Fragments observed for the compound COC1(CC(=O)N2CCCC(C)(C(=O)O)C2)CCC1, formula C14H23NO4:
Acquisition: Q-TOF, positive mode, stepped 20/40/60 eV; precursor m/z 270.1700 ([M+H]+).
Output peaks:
> 30 %: 238.1443 / 142.0871 / 98.0969
5–30 %: 270.1702 / 144.1026 / 178.1231 / 192.1390
≤ 5 %: 220.1339 / 124.0763 / 170.0813 / 70.0662 / 196.1340
